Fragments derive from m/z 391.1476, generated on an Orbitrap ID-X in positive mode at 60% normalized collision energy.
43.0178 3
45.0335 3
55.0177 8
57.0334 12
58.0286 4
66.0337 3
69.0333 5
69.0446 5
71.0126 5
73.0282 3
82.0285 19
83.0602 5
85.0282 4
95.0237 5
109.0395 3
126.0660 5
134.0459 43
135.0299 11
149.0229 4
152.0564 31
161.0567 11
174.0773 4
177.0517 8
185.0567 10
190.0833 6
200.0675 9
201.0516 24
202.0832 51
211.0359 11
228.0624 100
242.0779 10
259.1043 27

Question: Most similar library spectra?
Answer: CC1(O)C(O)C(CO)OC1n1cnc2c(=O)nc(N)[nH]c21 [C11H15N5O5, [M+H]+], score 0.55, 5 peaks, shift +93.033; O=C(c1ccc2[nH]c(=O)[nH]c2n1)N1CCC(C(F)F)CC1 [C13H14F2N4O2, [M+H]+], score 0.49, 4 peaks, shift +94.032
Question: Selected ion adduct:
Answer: [M+H]+
Question: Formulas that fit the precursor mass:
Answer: C21H16F2N6 (-0.3 ppm), C15H18N8O5 (+0.8 ppm), C17H27ClF4OS (-1.0 ppm), C14H22F4N2O6 (-2.8 ppm); 70 CHNOPSFCl formulas within 5 ppm
Question: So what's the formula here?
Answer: C15H18N8O5
Question: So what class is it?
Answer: Purine nucleosides
Question: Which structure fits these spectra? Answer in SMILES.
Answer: n1cn(C2OC(CO)C(O)C2O)c2nc(-n3cc(C(=O)NC)cn3)nc(N)c12
Question: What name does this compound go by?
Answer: Regadenoson
